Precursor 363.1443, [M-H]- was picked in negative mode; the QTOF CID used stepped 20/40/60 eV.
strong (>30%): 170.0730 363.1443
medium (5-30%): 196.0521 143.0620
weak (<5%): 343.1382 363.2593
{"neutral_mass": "364.1511", "precursor_ion": "C18H18F3N4O-", "formula": "C18H19F3N4O", "smiles": "CC1(C)C(C(F)(F)F)CCN1C(=O)Nc1cnc(-c2ccccc2)nc1", "name": "2,2-dimethyl-N-(2-phenylpyrimidin-5-yl)-3-(trifluoromethyl)pyrrolidine-1-carboxamide"}
